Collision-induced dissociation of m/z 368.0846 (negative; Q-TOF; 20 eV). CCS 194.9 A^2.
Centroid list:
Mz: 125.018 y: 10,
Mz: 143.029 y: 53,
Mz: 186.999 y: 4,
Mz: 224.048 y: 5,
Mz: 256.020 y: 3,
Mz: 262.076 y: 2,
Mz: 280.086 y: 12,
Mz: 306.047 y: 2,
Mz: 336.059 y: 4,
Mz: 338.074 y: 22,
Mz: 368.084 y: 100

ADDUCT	[M-H]-
NEUTRAL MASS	369.0914
PRECURSOR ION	C16H19ClN3O3S-
FRAGMENTS	338.074 C15H17ClN3O2S-; 336.059 C15H15ClN3O2S-; 224.048 C11H11ClNO2-; 143.029 C5H7N2OS-; 125.018 C5H5N2S-
NEUTRAL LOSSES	CH2O (formaldehyde) to 338.074; CH4O (methanol) to 336.059
FORMULA	C16H20ClN3O3S
RDBE	8
GROUPS	amide; alcohol; methoxy; thioether; benzene ring; imidazole; aryl chloride
SMILES	Cc1cc(NC(=O)C(C)Sc2ncc(CO)n2C)c(OC)cc1Cl
